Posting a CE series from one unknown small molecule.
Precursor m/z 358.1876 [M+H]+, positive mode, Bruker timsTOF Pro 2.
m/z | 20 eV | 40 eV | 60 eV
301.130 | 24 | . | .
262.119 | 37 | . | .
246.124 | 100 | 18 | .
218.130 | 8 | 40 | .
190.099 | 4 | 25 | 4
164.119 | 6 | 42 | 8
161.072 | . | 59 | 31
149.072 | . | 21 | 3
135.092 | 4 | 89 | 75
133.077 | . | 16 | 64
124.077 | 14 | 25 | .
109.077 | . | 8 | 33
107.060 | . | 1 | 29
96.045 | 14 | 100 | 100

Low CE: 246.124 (C13H16N3O2+) most intense. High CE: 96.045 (C5H6NO+) most intense.
FRAGMENTS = 301.130 C15H17N4O3+, 262.119 C13H16N3O3+, 246.124 C13H16N3O2+, 218.130 C12H16N3O+, 190.099 C10H12N3O+, 164.119 C9H14N3+, 161.072 C9H9N2O+, 149.072 C8H9N2O+
FORMULA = C18H23N5O3
SMILES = Cc1ncc(CNC(=O)C2CC(=O)N(C3CC3)C2c2cnn(C)c2C)o1
